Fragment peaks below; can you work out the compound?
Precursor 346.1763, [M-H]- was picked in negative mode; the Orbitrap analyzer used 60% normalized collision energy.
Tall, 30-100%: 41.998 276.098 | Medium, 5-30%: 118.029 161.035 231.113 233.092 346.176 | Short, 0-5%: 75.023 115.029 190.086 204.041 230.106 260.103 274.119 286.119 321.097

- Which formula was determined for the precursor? C18H24N3O4-
- Top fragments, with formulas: 276.098 C13H14N3O4-; 233.092 C12H13N2O3-; 41.998 CNO-
- Can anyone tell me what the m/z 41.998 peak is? CNO-
- Diagnostic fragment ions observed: 41.998 = cyanate
- Elemental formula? C18H25N3O4
- Sum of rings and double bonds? 8
- Give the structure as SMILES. CCCCCn1c(=O)[nH]c2cc(C(=O)NCCCOC)ccc2c1=O
